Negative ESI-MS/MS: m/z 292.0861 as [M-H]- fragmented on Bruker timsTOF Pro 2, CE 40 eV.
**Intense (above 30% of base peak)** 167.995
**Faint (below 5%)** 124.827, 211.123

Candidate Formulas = C14H16ClN3O2 (+0.9 ppm), C9H17Cl2N7 (+3.8 ppm), C9H16FN5O3S (-8.2 ppm), C7H10F3N9O (-9.1 ppm); 38 CHNOPSFCl formulas within 10 ppm
Formula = C14H16ClN3O2
Smiles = COc1cc(NC(=O)CCc2cnn(C)c2)ccc1Cl
